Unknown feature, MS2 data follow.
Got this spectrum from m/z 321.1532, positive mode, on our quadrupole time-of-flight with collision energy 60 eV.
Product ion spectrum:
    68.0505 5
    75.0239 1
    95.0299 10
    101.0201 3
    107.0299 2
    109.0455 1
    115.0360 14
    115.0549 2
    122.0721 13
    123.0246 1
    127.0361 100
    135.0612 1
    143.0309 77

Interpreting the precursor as [M+H]+ gives M = 321.1532 - 1.0073, i.e. 320.1459 Da.
Elemental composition C16H18F2N4O (+3.3 ppm, RDBE 9), picked from 34 formulas within 10 ppm.
Product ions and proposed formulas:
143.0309 C7H5F2O+, loss of C9H14N4
127.0361 C7H5F2+, loss of C9H14N4O
115.0360 C6H5F2+, loss of C10H14N4O
101.0201 C5H3F2+, loss of C11H16N4O
68.0505 C4H6N+, loss of C12H13F2N3O
Annotation: Fc1cc(F)c2c(c1)OCCCC2NCc1nc(C2CC2)n[nH]1, C16H18F2N4O
